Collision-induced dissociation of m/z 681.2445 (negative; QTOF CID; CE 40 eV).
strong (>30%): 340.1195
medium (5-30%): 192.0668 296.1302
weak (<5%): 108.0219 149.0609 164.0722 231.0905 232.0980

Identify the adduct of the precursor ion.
[2M-H]-
Which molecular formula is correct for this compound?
C19H19NO5
Formula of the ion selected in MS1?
C38H37N2O10-
Any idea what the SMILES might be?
CC1Oc2ccccc2OC1C(=O)NCCc1cccc(C(=O)O)c1
Name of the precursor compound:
3-{2-[(3-methyl-2,3-dihydro-1,4-benzodioxin-2-yl)formamido]ethyl}benzoic acid
